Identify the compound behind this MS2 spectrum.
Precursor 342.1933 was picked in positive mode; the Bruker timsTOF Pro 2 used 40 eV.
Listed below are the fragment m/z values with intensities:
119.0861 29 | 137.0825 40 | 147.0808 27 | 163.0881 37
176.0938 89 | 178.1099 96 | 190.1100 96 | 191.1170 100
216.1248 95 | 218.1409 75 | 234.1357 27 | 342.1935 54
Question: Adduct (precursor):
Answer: [M+H]+
Question: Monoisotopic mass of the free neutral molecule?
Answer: 341.1852
Question: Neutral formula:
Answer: C18H23N5O2
Question: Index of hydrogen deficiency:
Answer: 10
Question: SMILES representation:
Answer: Cc1cccc(OCC(O)CNc2cc(C(C)C)nc3ncnn23)c1
Question: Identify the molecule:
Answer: 1-(3-methylphenoxy)-3-{[5-(propan-2-yl)-[1,2,4]triazolo[1,5-a]pyrimidin-7-yl]amino}propan-2-ol
